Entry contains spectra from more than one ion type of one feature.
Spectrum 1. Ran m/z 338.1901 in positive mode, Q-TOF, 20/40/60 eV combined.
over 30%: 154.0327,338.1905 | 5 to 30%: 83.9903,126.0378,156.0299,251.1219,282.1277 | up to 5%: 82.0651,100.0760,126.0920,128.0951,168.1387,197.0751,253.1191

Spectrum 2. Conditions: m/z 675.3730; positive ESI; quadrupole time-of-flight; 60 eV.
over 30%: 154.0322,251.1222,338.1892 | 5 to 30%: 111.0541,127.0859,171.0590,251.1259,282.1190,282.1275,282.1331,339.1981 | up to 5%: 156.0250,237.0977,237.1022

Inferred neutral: 337.1828 from 338.1901 as [M+H]+, 337.1829 from 675.3730 as [2M+H]+
Question: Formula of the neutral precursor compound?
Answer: C17H27N3O2S
Question: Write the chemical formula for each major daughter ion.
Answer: from the [M+H]+ precursor, 282.1277 C13H20N3O2S+, 251.1219 C13H19N2OS+, 154.0327 C7H8NOS+, 126.0378 C6H8NS+, 83.9903 C3H2NS+
Question: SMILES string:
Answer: CCC1CN(C(=O)c2csc(C(C)C)n2)CC1N1CCOCC1
